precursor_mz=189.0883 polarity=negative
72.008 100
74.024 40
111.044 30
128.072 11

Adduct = [M-H]-
Candidate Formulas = C7H14N2O4 (+1.2 ppm)
Formula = C7H14N2O4
Fragments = 128.072 C6H10NO2-; 74.024 C2H4NO2-; 72.008 C2H2NO2-
Diagnostic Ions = 74.024 = glycinate
Class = Organic acids and derivatives > Carboxylic acids and derivatives
Np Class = Amino acids and Peptides; Small peptides
Name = 2,6-Diaminopimelic acid
Smiles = NC(CCCC(N)C(=O)O)C(=O)O
Main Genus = Streptomyces
Instrument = Orbitrap ID-X
Collision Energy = 60% (normalized)
